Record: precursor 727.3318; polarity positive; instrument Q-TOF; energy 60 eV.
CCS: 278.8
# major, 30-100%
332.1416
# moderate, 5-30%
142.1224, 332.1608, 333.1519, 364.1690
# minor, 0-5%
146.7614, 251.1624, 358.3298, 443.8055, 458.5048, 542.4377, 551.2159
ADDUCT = [2M+H]+
FORMULA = C18H25N3O3S
FRAGMENTS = 364.1690 C18H26N3O3S+, 142.1224 C8H16NO+
SMILES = COCC1(CNC(=O)c2ccc3c(c2)NC(=O)CCS3)CCNCC1
